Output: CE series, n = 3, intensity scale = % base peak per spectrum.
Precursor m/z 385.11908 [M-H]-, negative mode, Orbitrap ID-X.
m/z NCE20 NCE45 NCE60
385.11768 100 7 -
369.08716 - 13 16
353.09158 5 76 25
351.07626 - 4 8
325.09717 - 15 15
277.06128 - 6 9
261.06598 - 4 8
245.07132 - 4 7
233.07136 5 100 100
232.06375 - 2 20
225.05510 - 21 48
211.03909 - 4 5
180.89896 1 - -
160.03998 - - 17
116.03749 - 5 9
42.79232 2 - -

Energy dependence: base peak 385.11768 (C23H17N2O4-) at low CE -> 233.07136 (C15H9N2O-) at high CE.
Predicted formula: C23H18N2O4. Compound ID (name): (E)-2-(3,4-Dihydroxystyryl)-3-(2-methoxyphenyl)quinazolin-4(3H)-one. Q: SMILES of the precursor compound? c1cc(O)c(O)cc1C=Cc1nc2ccccc2c(=O)n1-c1ccccc1OC.
